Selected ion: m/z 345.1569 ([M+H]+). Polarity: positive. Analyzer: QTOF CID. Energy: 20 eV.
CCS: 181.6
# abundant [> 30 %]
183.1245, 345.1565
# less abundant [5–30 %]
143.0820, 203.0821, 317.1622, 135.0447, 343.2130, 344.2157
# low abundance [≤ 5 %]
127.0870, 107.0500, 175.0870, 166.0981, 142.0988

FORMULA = C17H20N4O4
SMILES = n1c(CCN2CCN(CC)C(=O)C2=O)noc1C1CC1c1ccco1
